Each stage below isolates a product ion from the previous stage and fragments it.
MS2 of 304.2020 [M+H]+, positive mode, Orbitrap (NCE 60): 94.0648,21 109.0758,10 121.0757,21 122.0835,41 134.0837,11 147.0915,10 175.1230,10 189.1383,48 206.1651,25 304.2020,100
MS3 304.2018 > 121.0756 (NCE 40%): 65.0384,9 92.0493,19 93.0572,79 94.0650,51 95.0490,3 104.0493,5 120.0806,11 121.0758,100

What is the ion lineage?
C17H26N3O2+ -(C10H17NO2)-> C7H9N2+
Determine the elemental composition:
C17H25N3O2
Annotated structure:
Cc1cc(N2CCC(CNC(=O)C3CCOC3)CC2)ccn1
